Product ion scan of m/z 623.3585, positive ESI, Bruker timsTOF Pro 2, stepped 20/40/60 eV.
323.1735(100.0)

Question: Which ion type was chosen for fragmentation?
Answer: [2M+Na]+
Question: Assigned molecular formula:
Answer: C18H24N2O2
Question: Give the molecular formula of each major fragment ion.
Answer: 323.1735 C18H24N2NaO2+
